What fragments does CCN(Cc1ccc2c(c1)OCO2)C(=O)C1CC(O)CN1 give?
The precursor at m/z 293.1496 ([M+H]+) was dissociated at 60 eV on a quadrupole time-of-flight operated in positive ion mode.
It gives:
MZ = { 68.0491, 77.0387, 79.0544, 105.0336, 135.0443 };
i = { 2, 75, 18, 28, 100 };
ion = ["C4H6N+", "C6H5+", "C6H7+", "C7H5O+", "C8H7O2+"]
